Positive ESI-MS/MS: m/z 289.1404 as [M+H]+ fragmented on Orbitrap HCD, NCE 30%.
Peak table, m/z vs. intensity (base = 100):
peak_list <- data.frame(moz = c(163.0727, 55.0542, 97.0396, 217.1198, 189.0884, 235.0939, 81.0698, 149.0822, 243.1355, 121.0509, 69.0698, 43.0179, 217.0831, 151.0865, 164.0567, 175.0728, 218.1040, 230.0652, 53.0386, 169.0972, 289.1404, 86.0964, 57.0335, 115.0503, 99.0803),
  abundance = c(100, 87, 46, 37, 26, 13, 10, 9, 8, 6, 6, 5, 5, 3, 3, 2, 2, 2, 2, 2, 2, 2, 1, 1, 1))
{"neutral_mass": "288.1335", "precursor_ion": "C13H17N6O2+", "fragments": "235.0939 C9H11N6O2+; 217.1198 C10H13N6+; 189.0884 C8H9N6+; 163.0727 C6H7N6+; 55.0542 C4H7+", "formula": "C13H16N6O2", "rdbe": "9", "groups": "amide; pyrimidine", "smiles": "CC(OCC1CC1)C(=O)Nc1ncnn1-c1ncccn1"}
